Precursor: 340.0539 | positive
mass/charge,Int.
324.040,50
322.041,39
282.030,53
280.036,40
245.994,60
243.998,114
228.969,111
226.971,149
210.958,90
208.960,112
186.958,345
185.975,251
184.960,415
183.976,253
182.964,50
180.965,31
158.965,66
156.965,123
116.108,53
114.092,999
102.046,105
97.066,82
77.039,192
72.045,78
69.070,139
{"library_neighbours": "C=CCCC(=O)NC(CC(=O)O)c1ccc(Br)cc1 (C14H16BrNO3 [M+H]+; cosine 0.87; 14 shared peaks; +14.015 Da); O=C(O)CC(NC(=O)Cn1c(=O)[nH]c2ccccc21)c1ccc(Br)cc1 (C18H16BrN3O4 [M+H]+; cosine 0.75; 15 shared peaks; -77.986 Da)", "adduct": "[M+H]+", "neutral_mass": "339.0470", "formula": "C15H18BrNO3", "fragments": "183.976 C7H7BrN+, 114.092 C6H12NO+, 77.039 C6H5+", "diagnostic_ions": "77.039 = phenyl", "groups": "carboxylic acid, amide, benzene ring, aryl bromide", "smiles": "CC1CC(C(=O)NC(CC(=O)O)c2ccc(Br)cc2)C1", "instrument": "Bruker timsTOF Pro 2", "collision_energy": "20/40/60 eV combined", "ccs": "173.8"}
